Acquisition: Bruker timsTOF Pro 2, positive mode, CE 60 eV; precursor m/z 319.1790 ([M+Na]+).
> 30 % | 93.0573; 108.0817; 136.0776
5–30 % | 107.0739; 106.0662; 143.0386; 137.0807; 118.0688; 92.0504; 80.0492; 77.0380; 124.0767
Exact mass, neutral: 296.1889. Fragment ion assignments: 143.0386 C9H5NO+, 136.0776 C8H10NO+, 108.0817 C7H10N+, 107.0739 C7H9N+, 106.0662 C7H8N+, 93.0573 C6H7N+, 92.0504 C6H6N+, 77.0380 C6H5+. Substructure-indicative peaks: 77.0380 = phenyl. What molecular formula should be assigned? C19H24N2O. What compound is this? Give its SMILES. c1ccc(NC(=O)CCC)cc1CNCc1ccc(C)cc1.
